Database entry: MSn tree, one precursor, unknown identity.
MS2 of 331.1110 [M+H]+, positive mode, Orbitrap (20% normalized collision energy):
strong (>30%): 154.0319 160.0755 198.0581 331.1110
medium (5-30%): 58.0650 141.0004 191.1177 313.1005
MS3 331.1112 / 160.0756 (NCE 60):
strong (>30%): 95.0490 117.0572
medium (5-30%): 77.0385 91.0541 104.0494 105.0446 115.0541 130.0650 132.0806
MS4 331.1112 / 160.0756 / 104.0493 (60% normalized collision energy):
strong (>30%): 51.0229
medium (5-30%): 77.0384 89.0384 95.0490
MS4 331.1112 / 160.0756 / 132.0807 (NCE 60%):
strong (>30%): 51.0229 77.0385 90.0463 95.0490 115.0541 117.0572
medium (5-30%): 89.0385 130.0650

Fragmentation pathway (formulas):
C17H19N2O3S+, minus C7H9NO2S gives C10H10NO+, minus C3H4O gives C7H6N+
C17H19N2O3S+, minus C7H9NO2S gives C10H10NO+, minus CO gives C9H10N+
- Identify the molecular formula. C17H18N2O3S
- What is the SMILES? CN(Cc1ccsc1C(=O)O)C1CCN(c2ccccc2)C1=O
